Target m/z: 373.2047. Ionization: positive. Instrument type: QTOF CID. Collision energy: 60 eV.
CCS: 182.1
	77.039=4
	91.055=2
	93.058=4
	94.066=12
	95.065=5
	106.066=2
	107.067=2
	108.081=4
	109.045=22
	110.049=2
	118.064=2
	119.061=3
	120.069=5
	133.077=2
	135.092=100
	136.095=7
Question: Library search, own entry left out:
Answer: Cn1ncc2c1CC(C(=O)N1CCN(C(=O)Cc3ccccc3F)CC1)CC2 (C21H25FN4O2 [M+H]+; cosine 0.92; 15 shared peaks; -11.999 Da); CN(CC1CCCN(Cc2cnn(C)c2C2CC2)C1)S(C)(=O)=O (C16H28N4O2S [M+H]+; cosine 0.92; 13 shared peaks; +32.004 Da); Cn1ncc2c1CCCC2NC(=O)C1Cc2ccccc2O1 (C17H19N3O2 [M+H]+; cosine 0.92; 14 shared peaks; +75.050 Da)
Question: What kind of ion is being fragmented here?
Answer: [M+H]+
Question: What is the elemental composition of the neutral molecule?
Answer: C20H25FN4O2
Question: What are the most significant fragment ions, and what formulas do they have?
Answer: 135.092 C8H11N2+, 120.069 C7H8N2+, 109.045 C7H6F+
Question: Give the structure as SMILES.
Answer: c1cc(F)ccc1C(NC(=O)NC1CCCc2c1cnn2C)C1CCCO1
